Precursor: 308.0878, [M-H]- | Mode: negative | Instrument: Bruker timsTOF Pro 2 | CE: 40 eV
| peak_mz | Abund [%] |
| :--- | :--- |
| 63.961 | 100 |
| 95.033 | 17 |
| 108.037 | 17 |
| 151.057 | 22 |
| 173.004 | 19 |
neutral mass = 309.0947
fragments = 63.961 O2S-
formula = C14H16FN3O2S
rdbe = 8
groups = aniline nitrogen, sulfonamide, benzene ring, pyridine, aryl fluoride
smiles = CN(C)c1ncccc1NS(=O)(=O)Cc1ccc(F)cc1
name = N-[2-(dimethylamino)pyridin-3-yl]-1-(4-fluorophenyl)methanesulfonamide
